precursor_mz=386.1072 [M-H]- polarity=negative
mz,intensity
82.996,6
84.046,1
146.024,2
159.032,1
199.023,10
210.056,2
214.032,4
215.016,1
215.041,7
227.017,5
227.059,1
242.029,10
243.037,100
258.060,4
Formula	C20H21NO5S
Smiles	COc1cc2c(cc1OC)C(c1cccs1)N(C(=O)C1CC1C(=O)O)CC2
Instrument	Bruker timsTOF Pro 2
Collision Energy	60 eV
Ccs	192.2
